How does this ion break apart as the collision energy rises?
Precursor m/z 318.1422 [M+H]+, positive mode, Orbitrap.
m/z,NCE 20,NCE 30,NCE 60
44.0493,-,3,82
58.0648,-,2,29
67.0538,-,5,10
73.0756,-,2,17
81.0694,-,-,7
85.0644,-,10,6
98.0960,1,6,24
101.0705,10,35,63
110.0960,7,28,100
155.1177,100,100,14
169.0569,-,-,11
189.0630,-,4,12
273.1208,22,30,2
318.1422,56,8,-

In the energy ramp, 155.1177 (C8H15N2O+) starts as the base peak and 110.0960 (C7H12N+) ends as it.
fragments	273.1208 C13H16F3N2O+; 189.0630 C8H8F3N2+; 155.1177 C8H15N2O+; 110.0960 C7H12N+; 101.0705 C4H9N2O+; 98.0960 C6H12N+; 85.0644 C5H9O+; 73.0756 C3H9N2+
formula	C14H18F3N3O2
smiles	NC(=O)CN1CCCC(COc2ncccc2C(F)(F)F)C1
